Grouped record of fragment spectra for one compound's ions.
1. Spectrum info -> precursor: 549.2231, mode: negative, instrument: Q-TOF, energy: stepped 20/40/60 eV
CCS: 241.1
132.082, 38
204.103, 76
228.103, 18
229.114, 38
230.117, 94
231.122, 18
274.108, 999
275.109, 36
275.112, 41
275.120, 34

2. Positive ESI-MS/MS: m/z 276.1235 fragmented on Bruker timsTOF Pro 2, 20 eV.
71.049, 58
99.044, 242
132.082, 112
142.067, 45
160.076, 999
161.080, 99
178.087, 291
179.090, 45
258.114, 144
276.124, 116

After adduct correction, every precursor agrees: 275.1152 from 549.2231 as [2M-H]-, 275.1162 from 276.1235 as [M+H]+.
FORMULA: C15H17NO4
FRAGMENTS: from the [M+H]+ precursor, 258.114 C15H16NO3+, 178.087 C10H12NO2+, 160.076 C10H10NO+, 132.082 C9H10N+, 99.044 C5H7O2+
SMILES: O=C(Nc1ccc(C2CC2C(=O)O)cc1)C1CCOC1
